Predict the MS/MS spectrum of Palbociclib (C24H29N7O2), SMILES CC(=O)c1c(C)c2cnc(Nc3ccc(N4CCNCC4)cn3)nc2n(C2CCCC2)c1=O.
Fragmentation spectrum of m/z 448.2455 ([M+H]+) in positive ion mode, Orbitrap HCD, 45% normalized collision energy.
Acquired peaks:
83.060; 10
162.102; 10
219.088; 2
280.119; 2
298.130; 11
309.109; 3
319.130; 4
323.125; 5
325.141; 4
335.125; 2
337.141; 8
362.172; 6
380.183; 100
